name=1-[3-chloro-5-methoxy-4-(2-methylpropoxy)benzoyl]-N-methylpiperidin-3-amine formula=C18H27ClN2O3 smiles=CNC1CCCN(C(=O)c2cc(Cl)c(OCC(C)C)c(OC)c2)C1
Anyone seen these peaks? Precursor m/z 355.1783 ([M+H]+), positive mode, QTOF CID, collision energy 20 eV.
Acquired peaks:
185.0012:288[C8H6ClO3+] 241.0634:467[C12H14ClO3+] 268.0746:25[C13H15ClNO3+] 324.1372:269[C17H23ClNO3+] 355.1789:999[C18H28ClN2O3+]
CCS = 194.8
